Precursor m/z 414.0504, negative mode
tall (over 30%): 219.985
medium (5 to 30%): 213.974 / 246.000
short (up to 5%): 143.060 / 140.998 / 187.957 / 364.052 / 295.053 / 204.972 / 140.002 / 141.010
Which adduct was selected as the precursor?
[M-H]-
Exact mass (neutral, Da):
415.0569
Formulas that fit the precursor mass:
C12H13F4N5O5S (+0.8 ppm), C17H16ClF2N3O3S (+1.9 ppm), C15H18N3O7PS (-6.3 ppm), C12H19ClN3O9P (+7.1 ppm); 253 CHNOPSFCl formulas within 10 ppm
What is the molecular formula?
C17H16ClF2N3O3S
Elemental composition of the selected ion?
C17H15ClF2N3O3S-
Identify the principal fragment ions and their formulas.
246.000 C9H9ClNO3S-; 219.985 C7H7ClNO3S-; 213.974 C8H5ClNO2S-; 143.060 C9H7N2-
RDB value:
10
Elucidated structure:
COc1cc(Cl)ccc1S(=O)(=O)NC(C)c1nc2ccccc2n1C(F)F
Q: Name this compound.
4-chloro-N-{1-[1-(difluoromethyl)-1H-1,3-benzodiazol-2-yl]ethyl}-2-methoxybenzene-1-sulfonamide
Instrument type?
Bruker timsTOF Pro 2
Which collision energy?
40 eV
CCS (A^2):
187.4
